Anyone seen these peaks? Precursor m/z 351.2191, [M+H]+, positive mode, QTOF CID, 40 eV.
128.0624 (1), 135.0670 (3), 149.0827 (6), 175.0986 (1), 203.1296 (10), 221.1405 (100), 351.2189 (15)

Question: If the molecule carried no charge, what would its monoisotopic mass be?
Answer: 350.2107
Question: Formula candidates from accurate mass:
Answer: C17H34O5S (-2.5 ppm), C21H26N4O (+3.3 ppm), C18H30N4OS (-6.3 ppm), C18H36ClO2P (-6.6 ppm); 26 CHNOPSFCl formulas within 10 ppm
Question: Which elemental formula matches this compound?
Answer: C21H26N4O
Question: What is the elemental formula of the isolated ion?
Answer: C21H27N4O+
Question: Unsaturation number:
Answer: 11
Question: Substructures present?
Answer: alcohol; benzene ring; piperidine; pyrimidine
Question: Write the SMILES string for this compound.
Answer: OCC1CCCN(c2cc(N3CC=C(c4ccccc4)CC3)ncn2)C1
